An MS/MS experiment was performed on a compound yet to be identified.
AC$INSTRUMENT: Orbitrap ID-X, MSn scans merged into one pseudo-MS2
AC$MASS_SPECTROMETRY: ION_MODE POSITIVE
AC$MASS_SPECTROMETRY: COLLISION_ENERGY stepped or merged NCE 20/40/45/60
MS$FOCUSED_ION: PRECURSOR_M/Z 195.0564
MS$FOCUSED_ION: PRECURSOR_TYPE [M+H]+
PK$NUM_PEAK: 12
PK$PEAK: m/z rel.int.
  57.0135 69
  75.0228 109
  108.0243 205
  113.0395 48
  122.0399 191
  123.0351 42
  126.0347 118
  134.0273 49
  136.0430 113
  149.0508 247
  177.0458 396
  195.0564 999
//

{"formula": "C9H7FN2O2", "smiles": "c1cc2cnn(C)c2c(C(=O)O)c1F"}
